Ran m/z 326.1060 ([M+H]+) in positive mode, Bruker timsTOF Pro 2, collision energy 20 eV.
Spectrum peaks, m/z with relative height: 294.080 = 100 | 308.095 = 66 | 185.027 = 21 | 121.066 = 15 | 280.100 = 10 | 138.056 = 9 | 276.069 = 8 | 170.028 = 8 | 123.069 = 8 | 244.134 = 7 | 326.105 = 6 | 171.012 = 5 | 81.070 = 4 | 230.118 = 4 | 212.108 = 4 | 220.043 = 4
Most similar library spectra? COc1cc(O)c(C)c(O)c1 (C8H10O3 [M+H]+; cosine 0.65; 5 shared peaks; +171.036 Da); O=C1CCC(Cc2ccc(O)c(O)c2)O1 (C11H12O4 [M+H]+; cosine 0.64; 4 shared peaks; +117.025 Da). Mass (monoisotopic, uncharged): 325.0984. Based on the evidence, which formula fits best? C15H19NO5S. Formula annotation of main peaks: 308.095 C15H18NO4S+; 294.080 C14H16NO4S+; 280.100 C14H18NO3S+; 276.069 C14H14NO3S+; 185.027 C8H9O3S+; 170.028 C7H8NO2S+; 138.056 C7H8NO2+; 121.066 C8H9O+. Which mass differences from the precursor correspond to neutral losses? H2O (water) to 308.095; CH4O (methanol) to 294.080; CH2O2 (formic acid (or H2O + CO)) to 280.100. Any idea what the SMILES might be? COCc1cccc(S(=O)(=O)N2C3CCC2C(C(=O)O)C3)c1.
